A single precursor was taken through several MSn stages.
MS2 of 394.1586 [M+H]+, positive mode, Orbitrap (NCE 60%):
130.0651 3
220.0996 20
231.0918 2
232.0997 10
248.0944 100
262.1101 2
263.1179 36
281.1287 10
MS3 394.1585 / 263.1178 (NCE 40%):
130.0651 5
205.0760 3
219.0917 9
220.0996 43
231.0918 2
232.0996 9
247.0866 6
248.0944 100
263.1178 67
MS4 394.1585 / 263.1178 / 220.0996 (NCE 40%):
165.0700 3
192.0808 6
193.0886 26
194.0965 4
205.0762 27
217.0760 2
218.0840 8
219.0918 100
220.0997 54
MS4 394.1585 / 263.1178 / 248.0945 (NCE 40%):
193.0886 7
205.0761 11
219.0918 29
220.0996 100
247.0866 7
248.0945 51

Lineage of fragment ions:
C22H24N3O2S+, minus C5H9NOS gives C17H15N2O+, minus C2H3O gives C15H12N2+
C22H24N3O2S+, minus C5H9NOS gives C17H15N2O+, minus CH3 gives C16H12N2O+
1. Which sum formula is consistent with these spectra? C22H23N3O2S
2. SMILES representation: COc1cccc(Nc2cc(C(=O)N3CCSCC3)nc3ccc(C)cc23)c1
3. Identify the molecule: N-(3-METHOXYPHENYL)-6-METHYL-2-(THIOMORPHOLINE-4-CARBONYL)QUINOLIN-4-AMINE
